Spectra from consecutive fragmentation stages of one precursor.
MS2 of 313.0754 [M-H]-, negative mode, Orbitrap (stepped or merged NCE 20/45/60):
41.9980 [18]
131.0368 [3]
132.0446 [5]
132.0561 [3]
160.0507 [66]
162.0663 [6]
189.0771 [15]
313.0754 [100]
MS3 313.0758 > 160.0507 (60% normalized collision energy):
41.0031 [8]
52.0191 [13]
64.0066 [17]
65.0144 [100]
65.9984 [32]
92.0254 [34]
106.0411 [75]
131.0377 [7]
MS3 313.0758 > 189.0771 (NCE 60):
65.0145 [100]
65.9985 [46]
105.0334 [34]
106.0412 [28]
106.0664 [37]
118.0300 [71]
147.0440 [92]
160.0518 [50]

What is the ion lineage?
C15H13N4O2S- -(C7H7NOS)-> C8H6N3O-
C15H13N4O2S- -(C6H4OS)-> C9H9N4O-
{"formula": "C15H14N4O2S", "smiles": "c1(=O)c2c(nc3cc[nH]n13)CCN(C(=O)Cc1cccs1)C2"}
